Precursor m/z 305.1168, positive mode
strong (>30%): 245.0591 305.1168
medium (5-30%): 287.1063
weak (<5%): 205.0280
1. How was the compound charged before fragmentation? [M+H]+
2. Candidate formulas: C18H18F2S (-0.7 ppm), C12H20N2O5S (+0.8 ppm), C15H17ClN4O (+1.4 ppm), C15H25ClS2 (+3.0 ppm), C15H19F3OS (-4.4 ppm); 25 CHNOPSFCl formulas within 5 ppm
3. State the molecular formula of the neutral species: C15H17ClN4O
4. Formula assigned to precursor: C15H18ClN4O+
5. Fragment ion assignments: 287.1063 C15H16ClN4+; 245.0591 C12H10ClN4+
6. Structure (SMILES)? CC(O)CC1CCCN1c1nc2cc(Cl)ccn2c1C#N
7. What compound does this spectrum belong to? 7-chloro-2-[2-(2-hydroxypropyl)pyrrolidin-1-yl]imidazo[1,2-a]pyridine-3-carbonitrile
8. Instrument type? Orbitrap ID-X
9. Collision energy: NCE 20%
